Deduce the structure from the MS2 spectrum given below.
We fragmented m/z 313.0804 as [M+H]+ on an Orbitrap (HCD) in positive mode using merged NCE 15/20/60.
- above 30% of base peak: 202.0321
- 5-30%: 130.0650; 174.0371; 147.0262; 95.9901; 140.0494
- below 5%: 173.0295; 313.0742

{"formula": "C17H13FN2OS", "smiles": "Nc1sc(-c2ccccc2)cc1C(=O)Nc1ccc(F)cc1", "name": "2-amino-N-(4-fluorophenyl)-5-phenylthiophene-3-carboxamide"}
